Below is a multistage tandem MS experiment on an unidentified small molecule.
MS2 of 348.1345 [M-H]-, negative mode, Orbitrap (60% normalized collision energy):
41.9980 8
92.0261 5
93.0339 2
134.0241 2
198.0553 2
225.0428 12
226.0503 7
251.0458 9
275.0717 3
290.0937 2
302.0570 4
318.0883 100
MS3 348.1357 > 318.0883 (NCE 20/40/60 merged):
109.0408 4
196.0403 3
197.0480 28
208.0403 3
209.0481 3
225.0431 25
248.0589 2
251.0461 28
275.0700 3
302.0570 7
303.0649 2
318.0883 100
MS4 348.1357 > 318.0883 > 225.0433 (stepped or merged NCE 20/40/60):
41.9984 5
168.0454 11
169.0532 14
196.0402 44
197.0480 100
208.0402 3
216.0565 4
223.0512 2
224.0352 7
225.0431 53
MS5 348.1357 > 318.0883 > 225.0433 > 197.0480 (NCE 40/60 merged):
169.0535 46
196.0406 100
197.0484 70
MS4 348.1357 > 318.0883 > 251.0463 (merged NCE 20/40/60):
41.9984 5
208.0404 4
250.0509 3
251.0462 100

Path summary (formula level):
C20H18N3O3- -(C2H6)-> C18H12N3O3- -(C5H5N2)-> C13H7NO3- -(CO)-> C12H7NO2-
FORMULA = C20H19N3O3
SMILES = CCOc1ccc(C(=O)Nc2ccc(Oc3ccc(C)nn3)cc2)cc1
